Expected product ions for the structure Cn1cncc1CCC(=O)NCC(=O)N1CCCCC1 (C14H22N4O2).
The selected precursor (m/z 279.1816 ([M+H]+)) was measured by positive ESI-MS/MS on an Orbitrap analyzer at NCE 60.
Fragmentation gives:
mz,intensity,formula
83.060,52,C4H7N2+
84.080,59,C5H10N+
86.096,389,C5H12N+
95.060,999,C5H7N2+
98.096,22,C6H12N+
109.076,134,C6H9N2+
110.084,51,C6H10N2+
137.071,333,C7H9N2O+
143.118,25,C7H15N2O+
166.098,391,C8H12N3O+
